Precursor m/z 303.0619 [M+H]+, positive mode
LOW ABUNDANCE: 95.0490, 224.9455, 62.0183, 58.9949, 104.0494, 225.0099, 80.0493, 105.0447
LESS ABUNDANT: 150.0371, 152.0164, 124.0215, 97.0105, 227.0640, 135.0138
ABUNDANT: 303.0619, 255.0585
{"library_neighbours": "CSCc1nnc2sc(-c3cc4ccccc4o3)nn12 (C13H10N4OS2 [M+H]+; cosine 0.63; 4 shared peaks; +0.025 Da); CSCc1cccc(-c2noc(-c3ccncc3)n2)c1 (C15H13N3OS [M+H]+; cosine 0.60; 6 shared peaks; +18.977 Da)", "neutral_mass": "302.0548", "candidate_formulas": "C15H14N2OS2 (-0.4 ppm), C9H13F3N2O4S (-0.6 ppm), C8H16Cl2N4O4 (-0.8 ppm), C7H16ClFN6S2 (-1.4 ppm), C14H10N2O6 (+2.4 ppm); 30 CHNOPSFCl formulas within 5 ppm", "formula": "C15H14N2OS2", "fragments": "255.0585 C14H11N2OS+; 227.0640 C13H11N2S+", "instrument": "Orbitrap ID-X", "collision_energy": "NCE 20/45/60 merged"}
